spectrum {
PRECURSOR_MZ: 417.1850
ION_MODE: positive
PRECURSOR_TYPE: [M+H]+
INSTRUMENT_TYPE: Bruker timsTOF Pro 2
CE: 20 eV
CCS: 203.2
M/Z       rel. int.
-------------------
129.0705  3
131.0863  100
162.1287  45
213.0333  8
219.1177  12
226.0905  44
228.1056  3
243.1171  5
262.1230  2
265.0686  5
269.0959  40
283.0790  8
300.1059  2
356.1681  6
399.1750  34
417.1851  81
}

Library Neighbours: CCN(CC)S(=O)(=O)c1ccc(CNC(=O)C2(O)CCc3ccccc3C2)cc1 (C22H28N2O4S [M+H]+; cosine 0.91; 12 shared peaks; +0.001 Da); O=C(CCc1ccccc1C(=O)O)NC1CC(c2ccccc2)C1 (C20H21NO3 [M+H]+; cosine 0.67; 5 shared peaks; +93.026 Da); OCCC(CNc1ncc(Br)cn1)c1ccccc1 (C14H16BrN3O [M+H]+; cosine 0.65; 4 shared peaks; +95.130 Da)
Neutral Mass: 416.1770
Formula: C22H28N2O4S
Fragments: 399.1750 C22H27N2O3S+, 226.0905 C11H16NO2S+, 162.1287 C11H16N+, 131.0863 C10H11+
Smiles: C1(O)(C(=O)NCc2ccc(S(=O)(=O)NCC(C)C)cc2)CCc2ccccc2C1
